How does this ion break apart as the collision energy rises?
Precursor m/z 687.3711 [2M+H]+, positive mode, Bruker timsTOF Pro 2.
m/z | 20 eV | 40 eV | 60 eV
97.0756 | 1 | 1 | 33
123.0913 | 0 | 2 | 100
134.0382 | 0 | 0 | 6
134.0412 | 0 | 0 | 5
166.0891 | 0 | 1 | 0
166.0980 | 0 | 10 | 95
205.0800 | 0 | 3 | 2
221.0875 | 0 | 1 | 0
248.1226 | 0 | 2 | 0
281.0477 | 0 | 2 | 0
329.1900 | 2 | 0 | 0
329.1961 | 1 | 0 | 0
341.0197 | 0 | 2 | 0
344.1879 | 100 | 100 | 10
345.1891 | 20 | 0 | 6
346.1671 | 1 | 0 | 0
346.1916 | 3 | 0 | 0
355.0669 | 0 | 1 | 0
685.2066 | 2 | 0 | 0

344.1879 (C18H23FN5O+) dominates at low energy and 123.0913 (C7H11N2+) at high energy.
1. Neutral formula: C18H22FN5O
2. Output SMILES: CCN(Cc1ccc(C#N)cc1F)C(=O)NC(C)c1cnn(C)c1C
